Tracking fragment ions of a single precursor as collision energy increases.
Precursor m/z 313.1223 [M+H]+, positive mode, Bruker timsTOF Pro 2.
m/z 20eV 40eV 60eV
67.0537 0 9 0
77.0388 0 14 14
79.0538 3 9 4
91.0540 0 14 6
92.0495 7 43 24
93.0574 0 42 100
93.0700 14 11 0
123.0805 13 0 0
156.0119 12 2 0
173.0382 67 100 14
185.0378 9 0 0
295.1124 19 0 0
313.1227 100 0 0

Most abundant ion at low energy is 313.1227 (C14H21N2O4S+); at high energy it is 93.0574 (C6H7N+).
FRAGMENTS: 295.1124 C14H19N2O3S+, 173.0382 C6H9N2O2S+, 156.0119 C6H6NO2S+, 123.0805 C8H11O+, 93.0700 C7H9+, 93.0574 C6H7N+, 92.0495 C6H6N+, 91.0540 C7H7+
FORMULA: C14H20N2O4S
NAME: N-[(1R,3R)-3-hydroxy-7-oxaspiro[3.5]nonan-1-yl]-6-methylpyridine-3-sulfonamide
SMILES: Cc1ccc(S(=O)(=O)NC2CC(O)C23CCOCC3)cn1
